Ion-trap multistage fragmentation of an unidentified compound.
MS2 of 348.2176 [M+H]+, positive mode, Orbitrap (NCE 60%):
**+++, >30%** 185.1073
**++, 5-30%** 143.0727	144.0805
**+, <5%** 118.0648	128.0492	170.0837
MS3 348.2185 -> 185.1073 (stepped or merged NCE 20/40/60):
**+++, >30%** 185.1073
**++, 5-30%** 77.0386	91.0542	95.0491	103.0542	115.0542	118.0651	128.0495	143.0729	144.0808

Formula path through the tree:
C21H26N5+ -(C9H13N3)-> C12H13N2+
Formula	C21H25N5
Smiles	Cc1nn(-c2ccccc2)c(C)c1CN1CCN(c2ccccn2)CC1
Name	1-[(3,5-DIMETHYL-1-PHENYL-1H-PYRAZOL-4-YL)METHYL]-4-(PYRIDIN-2-YL)PIPERAZINE
